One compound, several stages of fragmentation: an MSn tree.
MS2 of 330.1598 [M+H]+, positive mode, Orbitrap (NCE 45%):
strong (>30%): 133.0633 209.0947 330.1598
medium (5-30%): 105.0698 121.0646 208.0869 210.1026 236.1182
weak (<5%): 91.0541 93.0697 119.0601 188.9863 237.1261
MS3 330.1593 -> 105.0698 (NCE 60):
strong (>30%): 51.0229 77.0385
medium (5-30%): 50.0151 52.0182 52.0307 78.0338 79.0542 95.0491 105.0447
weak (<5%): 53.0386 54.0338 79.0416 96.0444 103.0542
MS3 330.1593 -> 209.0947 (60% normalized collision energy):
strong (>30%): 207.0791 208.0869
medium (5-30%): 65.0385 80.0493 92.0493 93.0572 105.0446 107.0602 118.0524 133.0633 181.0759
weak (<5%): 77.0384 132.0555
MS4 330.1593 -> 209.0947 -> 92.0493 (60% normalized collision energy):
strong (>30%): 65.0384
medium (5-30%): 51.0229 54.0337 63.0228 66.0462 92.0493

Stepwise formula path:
C21H20N3O+ -(C13H11N3O)-> C8H9+
C21H20N3O+ -(C8H9O)-> C13H11N3+ -(C7H5N2)-> C6H6N+
1. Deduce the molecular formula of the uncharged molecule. C21H19N3O
2. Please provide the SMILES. c1ccc(Nc2nc3ccccc3n2CCOc2ccccc2)cc1
